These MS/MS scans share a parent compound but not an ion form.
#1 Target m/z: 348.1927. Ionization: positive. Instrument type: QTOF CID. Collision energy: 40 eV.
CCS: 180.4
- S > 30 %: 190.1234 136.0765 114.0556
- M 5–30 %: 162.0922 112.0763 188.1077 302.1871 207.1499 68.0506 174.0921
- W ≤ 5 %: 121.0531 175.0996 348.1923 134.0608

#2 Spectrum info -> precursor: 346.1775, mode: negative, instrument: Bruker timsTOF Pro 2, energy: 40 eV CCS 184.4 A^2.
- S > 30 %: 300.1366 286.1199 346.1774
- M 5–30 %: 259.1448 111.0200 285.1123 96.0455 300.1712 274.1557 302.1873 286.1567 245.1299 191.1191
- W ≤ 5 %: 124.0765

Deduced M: 347.1854 from 348.1927 as [M+H]+, 347.1848 from 346.1775 as [M-H]-.
1. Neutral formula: C18H25N3O4
2. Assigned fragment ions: from the [M+H]+ precursor, 190.1234 C12H16NO+; 162.0922 C10H12NO+; 136.0765 C8H10NO+; 114.0556 C5H8NO2+; 112.0763 C6H10NO+
3. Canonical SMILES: COc1ccccc1N1CCC(NC(=O)C2CCC(C(=O)O)N2)CC1
